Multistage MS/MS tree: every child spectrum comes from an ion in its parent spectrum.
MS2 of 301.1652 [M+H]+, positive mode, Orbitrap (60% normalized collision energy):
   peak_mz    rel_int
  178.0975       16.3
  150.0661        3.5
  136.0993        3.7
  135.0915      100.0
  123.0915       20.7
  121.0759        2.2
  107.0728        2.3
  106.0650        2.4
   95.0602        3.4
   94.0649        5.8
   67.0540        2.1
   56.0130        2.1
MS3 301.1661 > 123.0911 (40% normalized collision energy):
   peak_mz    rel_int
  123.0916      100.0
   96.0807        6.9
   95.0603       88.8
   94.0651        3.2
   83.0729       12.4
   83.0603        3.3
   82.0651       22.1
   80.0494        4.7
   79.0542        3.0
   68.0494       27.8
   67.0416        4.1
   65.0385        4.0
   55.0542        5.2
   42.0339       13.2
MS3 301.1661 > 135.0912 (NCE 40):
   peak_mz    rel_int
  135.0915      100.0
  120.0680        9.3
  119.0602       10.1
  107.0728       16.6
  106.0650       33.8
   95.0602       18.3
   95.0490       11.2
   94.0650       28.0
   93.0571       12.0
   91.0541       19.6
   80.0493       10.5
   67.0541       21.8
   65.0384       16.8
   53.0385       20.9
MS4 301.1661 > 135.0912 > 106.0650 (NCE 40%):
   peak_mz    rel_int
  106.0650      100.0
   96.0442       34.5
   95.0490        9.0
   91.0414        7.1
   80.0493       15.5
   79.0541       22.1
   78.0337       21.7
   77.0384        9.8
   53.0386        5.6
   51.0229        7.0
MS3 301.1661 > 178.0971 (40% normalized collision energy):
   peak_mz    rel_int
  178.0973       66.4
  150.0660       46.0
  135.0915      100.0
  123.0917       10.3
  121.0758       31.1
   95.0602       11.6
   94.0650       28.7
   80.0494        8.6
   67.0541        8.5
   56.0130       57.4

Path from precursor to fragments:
C16H21N4O2+ -(C9H10N2O2)-> C7H11N2+
C16H21N4O2+ -(C8H10N2O2)-> C8H11N2+ -(CH3N)-> C7H8N+
C16H21N4O2+ -(C7H9NO)-> C9H12N3O+
FORMULA: C16H20N4O2
SMILES: Cn1nc2c(c1CNC(=O)c1noc3c1CCCC3)CCC2
